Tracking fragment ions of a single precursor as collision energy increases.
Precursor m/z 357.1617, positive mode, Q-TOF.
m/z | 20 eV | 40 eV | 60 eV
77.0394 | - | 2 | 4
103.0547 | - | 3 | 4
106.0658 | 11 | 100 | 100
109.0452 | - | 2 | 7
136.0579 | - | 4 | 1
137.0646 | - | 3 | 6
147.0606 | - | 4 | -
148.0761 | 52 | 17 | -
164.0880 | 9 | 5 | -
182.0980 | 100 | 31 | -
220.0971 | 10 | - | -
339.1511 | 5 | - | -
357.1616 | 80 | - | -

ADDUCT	[M+H]+
FORMULA	C20H21FN2O3
SMILES	CC(=O)Nc1ccc(CC(=O)N2CCOC(c3ccc(F)cc3)C2)cc1
NAME	N-(4-{2-[2-(4-fluorophenyl)morpholin-4-yl]-2-oxoethyl}phenyl)acetamide
